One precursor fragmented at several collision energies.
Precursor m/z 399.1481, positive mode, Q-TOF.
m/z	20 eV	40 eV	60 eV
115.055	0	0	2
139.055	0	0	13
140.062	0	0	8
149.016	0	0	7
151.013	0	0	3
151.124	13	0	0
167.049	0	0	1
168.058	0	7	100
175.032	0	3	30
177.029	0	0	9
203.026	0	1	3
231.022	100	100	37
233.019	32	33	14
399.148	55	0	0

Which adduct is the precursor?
[M+H]+
From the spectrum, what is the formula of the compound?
C22H23ClN2O3
Name:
1-{1-[4-(3-chlorophenoxy)benzoyl]piperidin-4-yl}pyrrolidin-2-one
Inferred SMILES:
O=C(c1ccc(Oc2cccc(Cl)c2)cc1)N1CCC(N2CCCC2=O)CC1
